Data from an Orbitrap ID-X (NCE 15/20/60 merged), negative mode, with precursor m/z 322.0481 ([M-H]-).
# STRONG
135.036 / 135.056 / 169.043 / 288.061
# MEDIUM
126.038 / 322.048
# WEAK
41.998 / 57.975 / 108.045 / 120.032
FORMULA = C14H14FN3OS2
SMILES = Cc1sc(NC(=S)Nc2ccc(F)cc2)c(C(N)=O)c1C
